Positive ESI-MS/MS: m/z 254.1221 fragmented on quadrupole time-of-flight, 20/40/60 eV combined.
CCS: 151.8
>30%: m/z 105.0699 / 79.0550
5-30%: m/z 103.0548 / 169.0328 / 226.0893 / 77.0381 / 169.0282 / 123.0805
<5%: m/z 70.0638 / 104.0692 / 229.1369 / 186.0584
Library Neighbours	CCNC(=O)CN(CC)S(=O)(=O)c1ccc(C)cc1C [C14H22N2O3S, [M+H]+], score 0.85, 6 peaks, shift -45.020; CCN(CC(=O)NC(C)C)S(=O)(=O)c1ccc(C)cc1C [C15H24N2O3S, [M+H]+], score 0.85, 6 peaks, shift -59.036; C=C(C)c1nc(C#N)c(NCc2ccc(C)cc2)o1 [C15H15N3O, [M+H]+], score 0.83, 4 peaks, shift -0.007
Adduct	[M+H-H2O]+
Candidate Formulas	C13H21NO3S (+4.3 ppm), C11H18FN5S (-4.8 ppm), C11H23F2NS2 (+5.1 ppm), C8H22ClN5OS (+7.5 ppm), C10H17N5O4 (-9.8 ppm); 17 CHNOPSFCl formulas within 10 ppm
Formula	C13H21NO3S
Fragments	169.0328 C8H9O2S+, 105.0699 C8H9+, 103.0548 C8H7+
Smiles	CCC(CCO)NS(=O)(=O)c1cc(C)ccc1C
